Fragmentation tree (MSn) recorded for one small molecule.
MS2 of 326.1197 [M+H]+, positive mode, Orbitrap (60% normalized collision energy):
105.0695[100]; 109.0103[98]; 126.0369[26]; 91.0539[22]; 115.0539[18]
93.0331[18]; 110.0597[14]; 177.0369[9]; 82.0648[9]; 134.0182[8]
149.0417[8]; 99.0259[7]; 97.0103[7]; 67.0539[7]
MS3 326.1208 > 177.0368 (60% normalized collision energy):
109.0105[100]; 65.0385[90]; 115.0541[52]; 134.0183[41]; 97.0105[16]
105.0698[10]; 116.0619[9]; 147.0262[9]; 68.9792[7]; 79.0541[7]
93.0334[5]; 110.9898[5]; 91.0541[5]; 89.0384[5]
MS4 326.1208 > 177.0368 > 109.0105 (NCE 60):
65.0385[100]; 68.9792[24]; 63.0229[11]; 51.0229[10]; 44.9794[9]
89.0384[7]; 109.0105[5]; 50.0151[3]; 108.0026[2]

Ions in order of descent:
C19H20NO2S+ -(C9H11NO)-> C10H9OS+ -(C4H4O)-> C6H5S+
Q: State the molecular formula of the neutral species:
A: C19H19NO2S
Q: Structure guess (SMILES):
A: O=C(CCc1ccccc1)NCC(c1ccco1)c1cccs1
